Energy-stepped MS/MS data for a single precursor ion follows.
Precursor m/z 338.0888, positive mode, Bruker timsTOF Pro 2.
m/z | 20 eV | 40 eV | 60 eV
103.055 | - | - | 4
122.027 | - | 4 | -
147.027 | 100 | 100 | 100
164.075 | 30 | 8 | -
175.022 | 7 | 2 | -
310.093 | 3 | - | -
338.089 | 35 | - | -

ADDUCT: [M+H]+
FRAGMENTS: 164.075 C6H14NO2S+, 147.027 C9H7S+
FORMULA: C16H19NO3S2
SMILES: C(C(=O)N1CCC(C)S(=O)(=O)CC1)c1csc2ccccc12
